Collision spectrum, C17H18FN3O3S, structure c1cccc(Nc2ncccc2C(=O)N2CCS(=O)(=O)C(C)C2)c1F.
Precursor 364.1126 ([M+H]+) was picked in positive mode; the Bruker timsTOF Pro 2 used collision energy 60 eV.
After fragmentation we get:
78.0335:180[C5H4N+] 95.0289:60[C6H4F+] 133.0449:49 140.0498:426 160.0563:30 166.0528:96 167.0609:694[C11H7N2+] 168.0449:48 186.0593:168 187.0665:162[C11H8FN2+] 188.0512:42 195.0557:203[C12H7N2O+] 214.0537:78 215.0621:999[C12H8FN2O+]
Ion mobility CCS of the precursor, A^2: 180.9
